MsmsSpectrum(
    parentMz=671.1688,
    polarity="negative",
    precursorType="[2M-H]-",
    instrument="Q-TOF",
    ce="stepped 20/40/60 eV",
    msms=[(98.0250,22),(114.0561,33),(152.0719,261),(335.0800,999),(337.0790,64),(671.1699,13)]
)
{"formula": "C16H17ClN2O4", "groups": "carboxylic acid; amide; lactam; benzene ring; pyrrolidine; aryl chloride", "smiles": "O=C(O)C1CCN(C(=O)C2CC(=O)N(c3ccc(Cl)cc3)C2)C1"}
